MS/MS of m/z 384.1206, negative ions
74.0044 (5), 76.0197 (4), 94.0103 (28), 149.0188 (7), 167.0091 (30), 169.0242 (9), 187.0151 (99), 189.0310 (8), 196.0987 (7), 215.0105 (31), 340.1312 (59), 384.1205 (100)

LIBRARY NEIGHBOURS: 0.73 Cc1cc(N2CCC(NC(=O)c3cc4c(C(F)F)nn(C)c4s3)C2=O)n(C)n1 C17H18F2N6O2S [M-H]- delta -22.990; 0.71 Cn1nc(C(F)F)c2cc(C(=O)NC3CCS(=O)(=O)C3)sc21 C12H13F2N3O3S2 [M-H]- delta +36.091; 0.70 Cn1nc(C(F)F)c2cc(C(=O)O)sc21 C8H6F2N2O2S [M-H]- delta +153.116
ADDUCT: [M-H]-
NEUTRAL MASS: 385.1272
CANDIDATE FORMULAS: C17H21F2N3O3S (+1.8 ppm), C20H20FN3O2S (+4.8 ppm), C18H20N5O3P (-6.5 ppm); 120 CHNOPSFCl formulas within 10 ppm
FORMULA: C17H21F2N3O3S
FRAGMENTS: 340.1312 C16H20F2N3OS-, 215.0105 C8H5F2N2OS-, 196.0987 C10H14NO3-, 169.0242 C7H6FN2S-
NEUTRAL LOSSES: CO2 (carbon dioxide) to 340.1312
SMILES: Cn1nc(C(F)F)c2cc(C(=O)NC(CC3CCCCC3)C(=O)O)sc21
NAME: (2S)-3-cyclohexyl-2-{[3-(difluoromethyl)-1-methyl-1H-thieno[2,3-c]pyrazol-5-yl]formamido}propanoic acid
INSTRUMENT: Bruker timsTOF Pro 2
COLLISION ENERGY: 20/40/60 eV combined
CCS: 198.6
